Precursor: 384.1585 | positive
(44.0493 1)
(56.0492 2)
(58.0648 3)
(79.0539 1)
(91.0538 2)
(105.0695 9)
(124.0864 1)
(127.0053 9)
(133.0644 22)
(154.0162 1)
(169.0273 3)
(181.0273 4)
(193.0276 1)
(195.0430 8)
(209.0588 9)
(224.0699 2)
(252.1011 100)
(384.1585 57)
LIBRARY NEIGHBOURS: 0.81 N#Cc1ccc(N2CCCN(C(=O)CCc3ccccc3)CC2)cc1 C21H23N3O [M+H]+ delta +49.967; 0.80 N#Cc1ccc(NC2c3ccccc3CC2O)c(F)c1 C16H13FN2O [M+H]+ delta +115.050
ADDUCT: [M+H]+
CANDIDATE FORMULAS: C20H22ClN5O (-0.2 ppm), C14H23F2N3O7 (+2.1 ppm), C19H26ClNO5 (+3.3 ppm), C18H26NO6P (+3.8 ppm); 48 CHNOPSFCl formulas within 5 ppm
FORMULA: C20H22ClN5O
FRAGMENTS: 252.1011 C11H15ClN5+; 209.0588 C9H10ClN4+; 133.0644 C9H9O+
SMILES: O=C(CCc1ccccc1)N1CCCN(c2nnc3ccc(Cl)cn23)CC1
NAME: 1-(4-{6-CHLORO-[1,2,4]TRIAZOLO[4,3-A]PYRIDIN-3-YL}-1,4-DIAZEPAN-1-YL)-3-PHENYLPROPAN-1-ONE
INSTRUMENT: Orbitrap ID-X
COLLISION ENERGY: merged NCE 20/30/45/60
